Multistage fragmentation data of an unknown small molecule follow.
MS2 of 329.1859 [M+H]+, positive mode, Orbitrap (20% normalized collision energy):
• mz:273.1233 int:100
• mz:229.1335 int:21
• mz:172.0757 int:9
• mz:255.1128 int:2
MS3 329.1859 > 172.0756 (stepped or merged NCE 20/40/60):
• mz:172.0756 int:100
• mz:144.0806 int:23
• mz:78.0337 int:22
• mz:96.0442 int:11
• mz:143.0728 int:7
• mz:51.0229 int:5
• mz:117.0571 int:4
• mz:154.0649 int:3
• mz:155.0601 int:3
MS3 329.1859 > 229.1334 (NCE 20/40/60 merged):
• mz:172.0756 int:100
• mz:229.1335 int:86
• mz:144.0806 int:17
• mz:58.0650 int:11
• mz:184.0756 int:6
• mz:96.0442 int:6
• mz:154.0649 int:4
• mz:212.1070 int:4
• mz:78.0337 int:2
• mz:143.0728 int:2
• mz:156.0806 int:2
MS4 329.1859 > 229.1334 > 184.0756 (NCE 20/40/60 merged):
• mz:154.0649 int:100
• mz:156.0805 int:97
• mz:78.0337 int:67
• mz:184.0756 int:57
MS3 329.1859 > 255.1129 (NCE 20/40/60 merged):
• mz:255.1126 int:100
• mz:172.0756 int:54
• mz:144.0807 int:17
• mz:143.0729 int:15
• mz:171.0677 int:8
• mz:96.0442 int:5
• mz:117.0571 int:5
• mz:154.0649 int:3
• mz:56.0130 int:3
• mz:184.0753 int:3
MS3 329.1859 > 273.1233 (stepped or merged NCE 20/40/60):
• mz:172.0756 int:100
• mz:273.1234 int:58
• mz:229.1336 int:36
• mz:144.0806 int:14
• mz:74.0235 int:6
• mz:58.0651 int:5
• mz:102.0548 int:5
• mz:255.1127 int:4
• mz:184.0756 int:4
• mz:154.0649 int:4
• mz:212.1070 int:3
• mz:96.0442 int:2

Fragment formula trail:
C19H25N2O3+ -(C8H15NO2)-> C11H10NO+
C19H25N2O3+ -(C5H8O2)-> C14H17N2O+ -(C2H7N)-> C12H10NO+
C19H25N2O3+ -(C4H10O)-> C15H15N2O2+
C19H25N2O3+ -(C4H8)-> C15H17N2O3+
1. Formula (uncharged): C19H24N2O3
2. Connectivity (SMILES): c1cc(-c2ccccn2)ccc1OCCCNC(=O)OC(C)(C)C
